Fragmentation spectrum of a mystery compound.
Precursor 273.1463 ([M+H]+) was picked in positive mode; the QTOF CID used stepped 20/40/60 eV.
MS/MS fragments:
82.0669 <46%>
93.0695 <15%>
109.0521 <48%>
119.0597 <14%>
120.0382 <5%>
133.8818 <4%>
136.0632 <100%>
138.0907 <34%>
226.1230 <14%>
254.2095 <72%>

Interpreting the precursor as [M+H]+ gives M = 273.1463 - 1.0073, i.e. 272.1390 Da.
With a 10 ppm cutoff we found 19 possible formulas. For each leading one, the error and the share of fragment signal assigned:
C13H16N6O +1.7 ppm, 77%
C10H17FN6O2 -2.5 ppm, 78%
C11H21N4O2P -4.4 ppm, 77%
Equal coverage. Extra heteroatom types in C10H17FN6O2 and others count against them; C13H16N6O stands (+1.7 ppm, RDBE 9).
Explaining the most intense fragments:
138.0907 C8H12NO+, loss of C5H5N5
136.0632 C5H6N5+, loss of C8H11NO
119.0597 C7H7N2+, loss of C6H10N4O
93.0695 C7H9+, loss of C6H8N6O
82.0669 C5H8N+, loss of C8H9N5O
Substructure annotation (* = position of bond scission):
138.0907 *C1CCC(=O)NC12CCC2
136.0632 *Nc1nccn2cnnc12
So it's O=C1CCC(Nc2nccn3cnnc23)C2(CCC2)N1, which fits C13H16N6O.
